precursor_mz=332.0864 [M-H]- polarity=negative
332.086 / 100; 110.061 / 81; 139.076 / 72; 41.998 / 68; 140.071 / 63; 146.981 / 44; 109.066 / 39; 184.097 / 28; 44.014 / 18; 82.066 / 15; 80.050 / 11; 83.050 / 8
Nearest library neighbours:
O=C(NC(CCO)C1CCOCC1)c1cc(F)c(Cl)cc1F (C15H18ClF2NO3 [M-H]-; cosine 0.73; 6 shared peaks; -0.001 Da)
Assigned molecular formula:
C15H18ClF2NO3
Which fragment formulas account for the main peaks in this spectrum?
139.076 C8H11O2-, 110.061 C6H8NO-, 41.998 CNO-
functional_groups:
amide; alcohol; benzene ring; aryl fluoride; aryl chloride
Report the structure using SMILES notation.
O=C(NC(CCO)C1CCOCC1)c1cc(F)c(F)cc1Cl
MS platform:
Orbitrap ID-X, MSn scans merged into one pseudo-MS2
Collision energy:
stepped or merged NCE 20/30/40/60
